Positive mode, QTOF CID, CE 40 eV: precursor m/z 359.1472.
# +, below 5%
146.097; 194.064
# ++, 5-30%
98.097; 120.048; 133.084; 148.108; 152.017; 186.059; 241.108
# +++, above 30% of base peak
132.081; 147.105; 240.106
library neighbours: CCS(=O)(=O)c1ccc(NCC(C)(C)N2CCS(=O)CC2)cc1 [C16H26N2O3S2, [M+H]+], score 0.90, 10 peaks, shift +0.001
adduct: [M+H]+
formula: C16H26N2O3S2
fragments: 240.106 C12H18NO2S+, 194.064 C10H12NOS+, 186.059 C8H12NO2S+, 152.017 C7H6NOS+, 147.105 C10H13N+, 146.097 C10H12N+, 120.048 C4H10NOS+, 98.097 C6H12N+
groups: sulfone; tertiary amine; aniline nitrogen; benzene ring
smiles: CCS(=O)(=O)c1ccccc1NCC(C)(C)N1CCS(=O)CC1
